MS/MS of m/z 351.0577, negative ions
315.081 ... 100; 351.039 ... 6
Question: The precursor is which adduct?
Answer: [M+Cl]-
Question: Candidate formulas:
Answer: C16H16N2O3S (+0.4 ppm), C9H16N8OS2 (-1.7 ppm), C9H22ClN4O2PS (-2.1 ppm), C11H23Cl2N2O2P (+2.8 ppm), C10H17N6O2PS (+3.7 ppm); 34 CHNOPSFCl formulas within 5 ppm
Question: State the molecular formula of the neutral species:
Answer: C16H16N2O3S
Question: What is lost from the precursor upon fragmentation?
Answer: ClH (hydrogen chloride) to 315.081
Question: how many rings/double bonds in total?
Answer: 10
Question: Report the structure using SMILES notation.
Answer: C1COCCN1C(=O)c1ccc(NC(=O)c2cccs2)cc1
Question: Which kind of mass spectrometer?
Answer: Orbitrap ID-X
Question: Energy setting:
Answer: NCE 15%
